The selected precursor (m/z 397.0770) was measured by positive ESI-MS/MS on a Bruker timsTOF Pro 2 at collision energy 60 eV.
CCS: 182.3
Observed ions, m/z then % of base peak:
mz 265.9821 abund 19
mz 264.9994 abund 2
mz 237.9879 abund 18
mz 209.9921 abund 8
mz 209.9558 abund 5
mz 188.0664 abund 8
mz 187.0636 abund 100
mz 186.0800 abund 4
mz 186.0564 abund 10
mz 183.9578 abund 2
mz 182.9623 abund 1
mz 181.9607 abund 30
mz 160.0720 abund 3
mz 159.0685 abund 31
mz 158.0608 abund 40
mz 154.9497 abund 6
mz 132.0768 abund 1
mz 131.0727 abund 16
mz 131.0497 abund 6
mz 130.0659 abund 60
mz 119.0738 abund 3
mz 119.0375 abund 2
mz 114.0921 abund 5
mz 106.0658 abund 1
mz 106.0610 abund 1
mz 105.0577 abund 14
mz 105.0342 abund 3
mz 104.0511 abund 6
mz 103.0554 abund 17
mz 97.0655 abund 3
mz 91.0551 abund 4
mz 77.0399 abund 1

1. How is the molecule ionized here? [M+H]+
2. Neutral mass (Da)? 396.0685
3. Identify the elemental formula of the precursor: C17H22BrN2O4+
4. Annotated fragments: 187.0636 C11H9NO2+, 181.9607 C7H5BrN+, 159.0685 C10H9NO+, 158.0608 C10H8NO+, 130.0659 C9H8N+
5. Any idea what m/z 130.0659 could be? C9H8N+
6. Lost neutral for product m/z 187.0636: C6H13BrNO2
7. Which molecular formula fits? C17H21BrN2O4
8. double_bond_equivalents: 8
9. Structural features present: carboxylic acid; amide; lactam; benzene ring; aryl bromide
10. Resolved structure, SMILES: CC(C)(CCC(=O)O)NC(=O)C1CCN(c2ccccc2Br)C1=O
